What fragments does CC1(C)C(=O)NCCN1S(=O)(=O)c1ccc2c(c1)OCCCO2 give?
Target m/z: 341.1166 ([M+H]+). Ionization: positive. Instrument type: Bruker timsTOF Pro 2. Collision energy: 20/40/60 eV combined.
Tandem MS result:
#1 (77.0389, 10) [C6H5+]
#2 (91.0546, 9) [C7H7+]
#3 (93.0337, 5) [C6H5O+]
#4 (93.0701, 5) [C7H9+]
#5 (107.0132, 58) [C6H3O2+]
#6 (111.0921, 20) [C6H11N2+]
#7 (112.0759, 17) [C6H10NO+]
#8 (149.0601, 74) [C9H9O2+]
#9 (165.0550, 11)
#10 (177.0664, 9)
#11 (197.0271, 6) [C9H9O3S+]
#12 (213.0220, 56) [C9H9O4S+]
#13 (256.0643, 10) [C11H14NO4S+]
#14 (313.1223, 100) [C14H21N2O4S+]
#15 (315.1197, 9)
#16 (341.1172, 22) [C15H21N2O5S+]
CCS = 178.8
